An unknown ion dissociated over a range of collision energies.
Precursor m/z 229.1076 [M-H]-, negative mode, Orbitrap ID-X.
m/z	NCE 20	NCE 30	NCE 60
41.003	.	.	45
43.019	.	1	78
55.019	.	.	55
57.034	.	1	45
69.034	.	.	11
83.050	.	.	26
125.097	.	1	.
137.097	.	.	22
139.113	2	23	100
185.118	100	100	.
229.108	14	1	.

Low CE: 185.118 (C10H17O3-) most intense. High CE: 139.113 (C9H15O-) most intense.
1. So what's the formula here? C11H18O5
2. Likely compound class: Organic acids and derivatives > Hydroxy acids and derivatives > Medium-chain hydroxy acids and derivatives
3. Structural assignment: O=C(O)C(CCCCCCO)C(=C)C(=O)O
